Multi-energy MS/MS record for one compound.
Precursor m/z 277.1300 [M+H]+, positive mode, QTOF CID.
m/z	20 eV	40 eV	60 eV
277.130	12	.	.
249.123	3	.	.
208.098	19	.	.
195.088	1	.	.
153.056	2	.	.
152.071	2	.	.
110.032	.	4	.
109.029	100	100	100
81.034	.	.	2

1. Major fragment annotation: 208.098 C11H14NO3+; 109.029 C6H5O2+
2. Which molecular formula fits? C13H16N4O3
3. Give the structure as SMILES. n1nccn1CC1CN(C(=O)c2ccoc2C)CCO1
4. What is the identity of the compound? 4-(2-methylfuran-3-carbonyl)-2-[(1H-1,2,3-triazol-1-yl)methyl]morpholine
